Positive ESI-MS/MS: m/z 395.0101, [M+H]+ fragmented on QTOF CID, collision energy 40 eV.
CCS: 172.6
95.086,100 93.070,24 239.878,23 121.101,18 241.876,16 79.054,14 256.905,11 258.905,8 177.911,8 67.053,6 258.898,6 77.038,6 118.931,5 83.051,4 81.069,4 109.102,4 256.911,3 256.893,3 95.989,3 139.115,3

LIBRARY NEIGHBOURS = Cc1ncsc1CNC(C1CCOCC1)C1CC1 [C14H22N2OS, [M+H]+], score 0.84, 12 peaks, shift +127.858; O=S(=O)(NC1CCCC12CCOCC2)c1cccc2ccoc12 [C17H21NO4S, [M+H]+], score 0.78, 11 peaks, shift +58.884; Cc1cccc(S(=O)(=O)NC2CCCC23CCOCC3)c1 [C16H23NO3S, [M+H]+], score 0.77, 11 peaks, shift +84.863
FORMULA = C13H19BrN2O3S2
RDBE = 5
SMILES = c1(S(=O)(=O)NC2CCCC23CCOCC3)nc(C)c(Br)s1
